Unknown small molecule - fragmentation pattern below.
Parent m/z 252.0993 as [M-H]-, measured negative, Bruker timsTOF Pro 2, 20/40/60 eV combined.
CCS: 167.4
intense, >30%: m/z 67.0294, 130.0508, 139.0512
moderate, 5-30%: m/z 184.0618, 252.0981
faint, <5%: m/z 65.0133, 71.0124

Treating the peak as [M-H]- leaves a neutral of 252.0993 + 1.0073 = 253.1066 Da.
With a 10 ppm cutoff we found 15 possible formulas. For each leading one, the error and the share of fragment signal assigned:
C11H15N3O4 +1.3 ppm, 100%
C9H17F2N3OS +2.1 ppm, 79%
C8H16FN3O5 -3.2 ppm, 75%
C6H16ClN7O2 +4.6 ppm, 78%
Top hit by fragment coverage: C11H15N3O4 [+1.3 ppm, RDBE 6]
Product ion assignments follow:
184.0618 C8H10NO4-, loss of C3H4N2
130.0508 C5H8NO3-, loss of C6H6N2O
71.0124 C3H3O2-, loss of C8H11N3O2
67.0294 C3H3N2-, loss of C8H11NO4
The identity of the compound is O=C(O)C1COCCN1C(=O)CCn1cccn1, formula C11H15N3O4.
